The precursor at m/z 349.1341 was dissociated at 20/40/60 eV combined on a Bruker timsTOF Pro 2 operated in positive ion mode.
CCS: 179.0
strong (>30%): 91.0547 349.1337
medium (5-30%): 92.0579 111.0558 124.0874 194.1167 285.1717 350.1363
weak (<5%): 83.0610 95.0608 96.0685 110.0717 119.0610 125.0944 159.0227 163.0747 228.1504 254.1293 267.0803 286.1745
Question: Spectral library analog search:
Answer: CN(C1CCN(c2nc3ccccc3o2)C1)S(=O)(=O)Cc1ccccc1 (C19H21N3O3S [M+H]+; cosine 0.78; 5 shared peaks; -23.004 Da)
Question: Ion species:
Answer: [M+H]+
Question: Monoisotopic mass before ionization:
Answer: 348.1256
Question: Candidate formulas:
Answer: C13H21FN4O4S (+0.2 ppm), C16H20N4O3S (+3.5 ppm), C10H25ClN4O5S (+9.8 ppm); 85 CHNOPSFCl formulas within 10 ppm
Question: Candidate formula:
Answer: C16H20N4O3S
Question: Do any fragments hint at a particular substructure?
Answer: 91.0547 = benzyl/tropylium
Question: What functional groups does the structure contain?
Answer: lactam, sulfonamide, benzene ring, pyrazole
Question: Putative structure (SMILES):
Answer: N1(C)C(=O)CC(NS(=O)(=O)Cc2ccccc2)C1c1ccnn1C
